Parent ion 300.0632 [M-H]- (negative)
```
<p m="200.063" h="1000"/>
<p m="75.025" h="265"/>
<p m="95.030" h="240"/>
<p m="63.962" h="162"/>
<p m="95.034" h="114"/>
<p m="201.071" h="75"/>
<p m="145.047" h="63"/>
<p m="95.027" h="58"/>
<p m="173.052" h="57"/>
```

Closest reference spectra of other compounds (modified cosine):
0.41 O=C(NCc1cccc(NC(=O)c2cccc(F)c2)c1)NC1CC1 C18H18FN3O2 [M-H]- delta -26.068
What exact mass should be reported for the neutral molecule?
301.0697
Formula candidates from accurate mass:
C7H17ClN5O4P (-0.6 ppm), C12H13F2N3O2S (+2.7 ppm), C10H15F3NO4P (+4.6 ppm), C14H20ClNS2 (-7.0 ppm); 45 CHNOPSFCl formulas within 10 ppm
Assigned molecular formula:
C12H13F2N3O2S
Notes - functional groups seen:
sulfonamide; benzene ring; pyrazole; aryl fluoride
Structure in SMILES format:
Cc1n[nH]c(C)c1NS(=O)(=O)Cc1c(F)cccc1F
Which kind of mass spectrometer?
Bruker timsTOF Pro 2
Which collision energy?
60 eV
CCS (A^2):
162.4
